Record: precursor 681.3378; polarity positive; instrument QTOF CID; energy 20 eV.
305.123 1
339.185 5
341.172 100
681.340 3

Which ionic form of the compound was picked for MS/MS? [2M+H]+
Anyone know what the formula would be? C17H20N6O2
Give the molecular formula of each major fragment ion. 341.172 C17H21N6O2+
